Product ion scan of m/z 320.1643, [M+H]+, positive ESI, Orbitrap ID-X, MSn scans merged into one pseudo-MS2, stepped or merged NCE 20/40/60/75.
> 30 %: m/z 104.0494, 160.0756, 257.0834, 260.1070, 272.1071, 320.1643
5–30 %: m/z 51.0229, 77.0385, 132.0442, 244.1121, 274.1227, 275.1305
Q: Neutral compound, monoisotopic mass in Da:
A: 319.1572
Q: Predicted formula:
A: C21H21NO2
Q: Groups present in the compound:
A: benzene ring, pyridine
Q: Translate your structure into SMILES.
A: Cc1cc(C)c(-c2c(O)c3cccc4c3n(c2=O)CCC4)c(C)c1
